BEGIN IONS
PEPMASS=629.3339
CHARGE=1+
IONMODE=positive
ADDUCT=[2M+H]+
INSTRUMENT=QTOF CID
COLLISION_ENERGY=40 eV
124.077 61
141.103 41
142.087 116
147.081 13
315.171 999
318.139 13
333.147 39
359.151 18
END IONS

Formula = C18H22N2O3
Fragments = 315.171 C18H23N2O3+, 141.103 C7H13N2O+, 124.077 C7H10NO+
Groups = amide; lactam; phenol; benzene ring
Smiles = C1CCc2c(O)cccc2C1C(=O)N1CC(N2CCCC2=O)C1
Name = 1-[1-(5-hydroxy-1,2,3,4-tetrahydronaphthalene-1-carbonyl)azetidin-3-yl]pyrrolidin-2-one
